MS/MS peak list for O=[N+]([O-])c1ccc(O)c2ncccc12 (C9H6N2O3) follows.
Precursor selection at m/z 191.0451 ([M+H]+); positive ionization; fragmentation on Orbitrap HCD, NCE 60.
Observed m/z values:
79.041	4
89.038	5
90.046	25
93.057	2
96.044	2
100.030	3
117.057	52	C8H7N+
127.041	43	C9H5N+
144.044	3	C9H6NO+
145.052	100	C9H7NO+
148.039	3
177.042	3
